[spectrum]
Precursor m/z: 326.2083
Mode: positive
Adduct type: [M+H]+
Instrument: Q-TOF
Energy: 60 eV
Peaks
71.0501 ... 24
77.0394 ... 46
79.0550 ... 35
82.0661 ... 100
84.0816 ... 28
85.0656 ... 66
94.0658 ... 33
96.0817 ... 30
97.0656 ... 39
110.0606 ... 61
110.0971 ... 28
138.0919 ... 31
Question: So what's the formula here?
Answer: C16H27N3O4
Question: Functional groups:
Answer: lactam; methoxy; urea
Question: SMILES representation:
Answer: COCC(NC(=O)NC1CCC(=O)NC12CCC2)C1CCCO1
